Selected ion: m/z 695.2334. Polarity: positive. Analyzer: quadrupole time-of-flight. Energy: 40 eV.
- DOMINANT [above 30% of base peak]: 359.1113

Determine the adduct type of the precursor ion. [2M+Na]+. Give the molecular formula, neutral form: C18H16N4O3. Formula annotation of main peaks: 359.1113 C18H16N4NaO3+.
